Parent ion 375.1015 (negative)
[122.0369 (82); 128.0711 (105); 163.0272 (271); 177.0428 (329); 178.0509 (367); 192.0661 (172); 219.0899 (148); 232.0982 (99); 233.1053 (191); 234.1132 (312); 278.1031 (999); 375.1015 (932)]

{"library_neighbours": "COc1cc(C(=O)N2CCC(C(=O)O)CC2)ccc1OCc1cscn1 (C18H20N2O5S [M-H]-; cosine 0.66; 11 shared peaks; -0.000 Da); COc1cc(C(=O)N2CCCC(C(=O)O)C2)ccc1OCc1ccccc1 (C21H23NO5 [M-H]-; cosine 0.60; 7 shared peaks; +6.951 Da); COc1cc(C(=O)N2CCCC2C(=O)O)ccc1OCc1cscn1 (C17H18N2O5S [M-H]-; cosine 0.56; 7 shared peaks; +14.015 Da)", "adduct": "[M-H]-", "formula": "C18H20N2O5S", "smiles": "C1C(C(=O)O)CCCN1C(=O)c1ccc(OCc2cscn2)c(OC)c1", "instrument": "Bruker timsTOF Pro 2", "collision_energy": "20/40/60 eV combined", "ccs": "192.9"}
